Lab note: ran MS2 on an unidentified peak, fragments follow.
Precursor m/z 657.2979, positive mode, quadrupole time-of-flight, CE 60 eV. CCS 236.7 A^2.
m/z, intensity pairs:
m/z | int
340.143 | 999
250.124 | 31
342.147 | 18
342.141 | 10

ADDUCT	[2M+Na]+
FORMULA	C17H20FN3O2
SMILES	O=C(CCOc1cccc(F)c1)N1CCCC1Cn1cccn1
